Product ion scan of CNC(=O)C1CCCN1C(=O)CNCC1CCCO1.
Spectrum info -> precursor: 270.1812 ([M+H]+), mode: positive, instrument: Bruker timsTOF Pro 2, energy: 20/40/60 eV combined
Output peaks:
strong (>30%): 70.0657 [C4H8N+] 114.0917 [C6H12NO+] 129.1027 [C6H13N2O+] 270.1815 [C13H24N3O3+]
medium (5-30%): 211.1445 [C11H19N2O2+]
weak (<5%): 83.0498 [C5H7O+] 85.0653 [C5H9O+] 96.0813 [C6H10N+] 169.0975 [C8H13N2O2+] 239.1395 [C12H19N2O3+]
CCS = 165.4
